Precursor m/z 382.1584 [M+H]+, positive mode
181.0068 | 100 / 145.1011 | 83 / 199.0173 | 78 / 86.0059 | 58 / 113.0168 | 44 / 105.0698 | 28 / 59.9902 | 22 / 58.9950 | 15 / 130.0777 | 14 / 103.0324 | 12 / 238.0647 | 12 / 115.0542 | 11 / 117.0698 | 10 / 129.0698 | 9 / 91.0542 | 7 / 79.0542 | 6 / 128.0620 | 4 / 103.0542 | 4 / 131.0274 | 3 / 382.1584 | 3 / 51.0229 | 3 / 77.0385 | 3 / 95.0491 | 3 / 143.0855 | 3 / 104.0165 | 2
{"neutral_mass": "381.1511", "formula": "C21H23N3O2S", "fragments": "238.0647 C10H12N3O2S+; 181.0068 C7H5N2O2S+; 145.1011 C11H13+; 130.0777 C10H10+; 115.0542 C9H7+; 113.0168 C4H5N2S+; 105.0698 C8H9+; 58.9950 C2H3S+", "diagnostic_ions": "91.0542 = benzyl/tropylium", "smiles": "Cc1ccccc1C1CC(N(C(=O)c2cnc3n(c2=O)CCS3)C2CC2)C1", "name": "N-cyclopropyl-N-[3-(2-methylphenyl)cyclobutyl]-5-oxo-2H,3H,5H-[1,3]thiazolo[3,2-a]pyrimidine-6-carboxamide", "instrument": "Orbitrap ID-X, MSn scans merged into one pseudo-MS2", "collision_energy": "stepped or merged NCE 20/30/40/60"}
